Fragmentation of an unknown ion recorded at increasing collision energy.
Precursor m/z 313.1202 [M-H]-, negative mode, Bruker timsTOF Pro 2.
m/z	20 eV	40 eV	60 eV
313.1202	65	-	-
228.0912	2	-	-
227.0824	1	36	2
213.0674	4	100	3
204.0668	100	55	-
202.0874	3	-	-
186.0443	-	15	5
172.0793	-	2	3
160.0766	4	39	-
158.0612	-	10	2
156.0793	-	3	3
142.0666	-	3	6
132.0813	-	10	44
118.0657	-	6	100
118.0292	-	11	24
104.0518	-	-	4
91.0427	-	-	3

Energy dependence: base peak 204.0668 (C11H10NO3-) at low CE -> 118.0657 (C8H8N-) at high CE.
- Major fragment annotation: 227.0824 C13H11N2O2-, 213.0674 C12H9N2O2-, 204.0668 C11H10NO3-, 186.0443 C10H6N2O2-, 160.0766 C10H10NO-, 158.0612 C10H8NO-, 132.0813 C9H10N-, 118.0657 C8H8N-
- Formula: C17H18N2O4
- Suggested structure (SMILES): CC(Cc1ccc(NC(=O)c2cc(C3CC3)no2)cc1)C(=O)O
